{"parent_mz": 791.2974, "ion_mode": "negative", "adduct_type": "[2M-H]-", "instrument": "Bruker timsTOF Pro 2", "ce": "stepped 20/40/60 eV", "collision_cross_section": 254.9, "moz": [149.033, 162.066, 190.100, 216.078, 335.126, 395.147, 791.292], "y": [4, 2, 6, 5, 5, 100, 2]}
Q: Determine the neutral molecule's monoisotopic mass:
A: 396.1522
Q: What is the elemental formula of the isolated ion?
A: C34H37F6N12O4-
Q: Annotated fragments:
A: 216.078 C11H10N3O2-, 149.033 C5H4F3N2-
Q: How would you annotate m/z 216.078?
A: C11H10N3O2-
Q: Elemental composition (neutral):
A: C17H19F3N6O2
Q: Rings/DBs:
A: 10
Q: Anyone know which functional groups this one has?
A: amide, pyrazole, pyrimidine, trifluoromethyl
Q: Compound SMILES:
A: Cc1nc2cc(O)nn2c(C)c1CCC(=O)NCc1c(C(F)(F)F)cnn1C
